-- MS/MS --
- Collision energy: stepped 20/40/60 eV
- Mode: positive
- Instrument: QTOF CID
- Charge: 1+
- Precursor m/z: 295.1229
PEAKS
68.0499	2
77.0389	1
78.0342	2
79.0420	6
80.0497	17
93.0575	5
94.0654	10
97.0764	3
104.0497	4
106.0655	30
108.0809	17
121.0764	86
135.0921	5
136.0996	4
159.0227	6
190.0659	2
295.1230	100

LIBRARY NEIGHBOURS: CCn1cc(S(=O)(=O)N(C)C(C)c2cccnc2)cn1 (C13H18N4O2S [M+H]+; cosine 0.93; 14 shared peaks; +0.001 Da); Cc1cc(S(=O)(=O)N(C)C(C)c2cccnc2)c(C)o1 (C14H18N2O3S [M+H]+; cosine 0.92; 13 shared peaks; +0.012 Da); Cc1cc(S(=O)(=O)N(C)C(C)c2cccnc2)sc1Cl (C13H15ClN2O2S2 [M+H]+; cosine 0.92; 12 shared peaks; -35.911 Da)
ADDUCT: [M+H]+
NEUTRAL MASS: 294.1150
FORMULA: C13H18N4O2S
PRECURSOR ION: C13H19N4O2S+
FRAGMENTS: 121.0764 C7H9N2+, 106.0655 C7H8N+, 80.0497 C5H6N+
SMILES: Cc1c(S(=O)(=O)N(C)C(C)c2cccnc2)cnn1C
NAME: N,1,5-trimethyl-N-[(1S)-1-(pyridin-3-yl)ethyl]-1H-pyrazole-4-sulfonamide
